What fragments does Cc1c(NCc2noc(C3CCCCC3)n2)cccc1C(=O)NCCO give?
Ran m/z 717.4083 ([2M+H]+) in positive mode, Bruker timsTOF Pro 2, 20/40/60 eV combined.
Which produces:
# Big peaks (above 30% of base peak)
359.209 [C19H27N4O3+], 207.114 [C11H15N2O2+], 298.156 [C17H20N3O2+]
# Mid-size peaks (5-30%)
162.103 [C9H12N3+], 189.103 [C11H13N2O+], 270.161 [C16H20N3O+], 272.177 [C16H22N3O+]
